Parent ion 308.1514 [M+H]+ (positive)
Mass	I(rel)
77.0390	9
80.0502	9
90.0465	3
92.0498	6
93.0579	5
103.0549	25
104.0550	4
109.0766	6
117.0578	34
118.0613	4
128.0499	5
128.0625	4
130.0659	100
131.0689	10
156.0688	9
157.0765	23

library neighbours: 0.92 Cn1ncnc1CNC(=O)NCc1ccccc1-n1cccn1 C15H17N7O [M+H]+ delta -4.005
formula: C17H17N5O
smiles: c1ncccc1CNC(=O)NCc1ccccc1-n1cccn1
instrument: Bruker timsTOF Pro 2
collision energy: 60 eV
ccs: 169.6
